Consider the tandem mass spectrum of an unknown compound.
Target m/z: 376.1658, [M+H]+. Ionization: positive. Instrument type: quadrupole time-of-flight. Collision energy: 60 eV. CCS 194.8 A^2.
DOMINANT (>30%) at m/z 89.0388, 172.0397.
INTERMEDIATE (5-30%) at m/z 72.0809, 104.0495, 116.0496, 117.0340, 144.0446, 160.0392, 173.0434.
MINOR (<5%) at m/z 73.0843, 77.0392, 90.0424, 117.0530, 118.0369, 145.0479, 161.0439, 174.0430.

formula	C22H21N3O3
groups	amide, benzene ring, pyrrolidine
smiles	Cc1cccc(NC(=O)c2ccc(-c3cnco3)cc2)c1C(=O)N1CCCC1
name	N-[3-methyl-2-(pyrrolidine-1-carbonyl)phenyl]-4-(1,3-oxazol-5-yl)benzamide
